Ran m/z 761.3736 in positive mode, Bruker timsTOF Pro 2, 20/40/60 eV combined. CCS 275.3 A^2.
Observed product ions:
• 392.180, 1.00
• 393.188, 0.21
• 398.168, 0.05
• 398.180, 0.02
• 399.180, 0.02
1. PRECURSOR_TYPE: [2M+Na]+
2. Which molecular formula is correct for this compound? C18H23N7O2
